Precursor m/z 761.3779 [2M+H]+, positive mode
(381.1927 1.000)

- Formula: C21H24N4O3
- Instrument: Bruker timsTOF Pro 2
- Energy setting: 20 eV
- Collision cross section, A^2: 275.8
